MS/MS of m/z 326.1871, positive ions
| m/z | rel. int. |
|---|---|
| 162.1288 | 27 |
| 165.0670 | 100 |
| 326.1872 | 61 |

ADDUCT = [M+H]+
CANDIDATE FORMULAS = C12H23N9S (+0.3 ppm), C19H23N3O2 (+2.4 ppm), C16H27N3O2S (-7.9 ppm), C13H28ClN3O4 (+9.2 ppm); 28 CHNOPSFCl formulas within 10 ppm
FORMULA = C19H23N3O2
FRAGMENTS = 165.0670 C8H9N2O2+, 162.1288 C11H16N+
GROUPS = methoxy; urea; benzene ring; pyridine; pyrrolidine
SMILES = COc1ccc(NC(=O)N2CCC(Cc3ccccc3)C2)c(C)n1
INSTRUMENT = Bruker timsTOF Pro 2
COLLISION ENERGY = 20 eV
CCS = 184.3
